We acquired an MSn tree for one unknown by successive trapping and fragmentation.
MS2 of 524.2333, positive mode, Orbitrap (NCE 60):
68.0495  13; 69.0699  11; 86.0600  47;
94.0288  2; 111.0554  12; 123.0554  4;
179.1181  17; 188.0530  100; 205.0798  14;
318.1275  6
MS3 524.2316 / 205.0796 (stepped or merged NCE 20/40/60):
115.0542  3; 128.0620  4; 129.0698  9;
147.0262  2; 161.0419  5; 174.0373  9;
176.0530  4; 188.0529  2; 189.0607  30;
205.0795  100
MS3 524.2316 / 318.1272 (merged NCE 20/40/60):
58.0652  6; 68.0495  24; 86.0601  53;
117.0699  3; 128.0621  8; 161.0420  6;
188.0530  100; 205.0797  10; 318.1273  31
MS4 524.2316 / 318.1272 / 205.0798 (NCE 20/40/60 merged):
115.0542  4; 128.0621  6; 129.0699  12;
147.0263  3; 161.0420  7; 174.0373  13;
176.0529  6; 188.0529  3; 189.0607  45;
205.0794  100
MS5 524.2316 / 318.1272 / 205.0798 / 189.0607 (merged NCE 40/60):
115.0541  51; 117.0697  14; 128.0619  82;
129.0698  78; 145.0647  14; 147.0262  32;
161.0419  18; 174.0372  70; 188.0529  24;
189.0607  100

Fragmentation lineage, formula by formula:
C27H34N5O4S+, minus C16H21N3O4 gives C11H13N2S+
C27H34N5O4S+, minus C11H14N2O2 gives C16H20N3O2S+, minus C5H7NO2 gives C11H13N2S+, minus H2N gives C11H11NS+
Question: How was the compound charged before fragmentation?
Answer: [M+H]+
Question: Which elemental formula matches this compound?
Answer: C27H33N5O4S
Question: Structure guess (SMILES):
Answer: N#CC1(C(=O)NC(C(=O)N2CC(O)CC2C(=O)NCc2ccc(-c3scnc3C)cc2)C(C)(C)C)CC1
